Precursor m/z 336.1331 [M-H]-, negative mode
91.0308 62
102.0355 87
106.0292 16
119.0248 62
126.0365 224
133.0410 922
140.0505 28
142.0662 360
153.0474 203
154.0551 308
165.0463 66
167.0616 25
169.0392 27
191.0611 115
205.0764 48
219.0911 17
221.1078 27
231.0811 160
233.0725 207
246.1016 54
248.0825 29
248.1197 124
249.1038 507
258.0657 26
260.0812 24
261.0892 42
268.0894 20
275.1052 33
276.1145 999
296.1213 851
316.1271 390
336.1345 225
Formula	C17H18F3N3O
Smiles	CN1CC(C(=O)NC2(c3cccc(C#N)c3)CC2)C(C(F)(F)F)C1
Name	(3S,4S)-N-[1-(3-cyanophenyl)cyclopropyl]-1-methyl-4-(trifluoromethyl)pyrrolidine-3-carboxamide
Instrument	Bruker timsTOF Pro 2
Collision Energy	20/40/60 eV combined
Ccs	176.8
